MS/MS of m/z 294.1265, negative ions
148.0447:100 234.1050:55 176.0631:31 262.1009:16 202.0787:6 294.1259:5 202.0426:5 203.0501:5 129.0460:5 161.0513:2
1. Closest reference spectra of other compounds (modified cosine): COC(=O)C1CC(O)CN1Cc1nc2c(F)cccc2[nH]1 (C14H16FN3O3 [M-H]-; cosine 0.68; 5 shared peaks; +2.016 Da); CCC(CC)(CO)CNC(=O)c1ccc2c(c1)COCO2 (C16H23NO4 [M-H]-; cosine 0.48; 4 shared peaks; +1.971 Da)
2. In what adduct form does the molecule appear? [M-H]-
3. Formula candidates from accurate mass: C14H18FN3O3 (+1.9 ppm), C13H23ClFNO3 (-4.3 ppm), C14H18F5N (-7.3 ppm); 22 CHNOPSFCl formulas within 10 ppm
4. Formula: C14H18FN3O3
5. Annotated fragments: 262.1009 C13H13FN3O2-; 234.1050 C12H13FN3O-; 202.0787 C11H9FN3-; 176.0631 C9H7FN3-; 148.0447 C8H5FN2-
6. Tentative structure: COCCN(CC(=O)OC)Cc1nc2c(F)cccc2[nH]1
7. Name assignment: methyl 2-{[(4-fluoro-1H-1,3-benzodiazol-2-yl)methyl](2-methoxyethyl)amino}acetate
8. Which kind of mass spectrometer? Bruker timsTOF Pro 2
9. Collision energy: stepped 20/40/60 eV
10. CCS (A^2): 169.3
